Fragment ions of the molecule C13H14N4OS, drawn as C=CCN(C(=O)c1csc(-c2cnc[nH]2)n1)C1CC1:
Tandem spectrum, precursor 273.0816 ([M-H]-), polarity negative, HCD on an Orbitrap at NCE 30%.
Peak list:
mz 92.0249; intensity 0.54 | mz 150.0127; intensity 0.10; assignment C6H4N3S- | mz 190.0439; intensity 0.17 | mz 239.0933; intensity 0.21 | mz 273.0808; intensity 1.00; assignment C13H13N4OS-
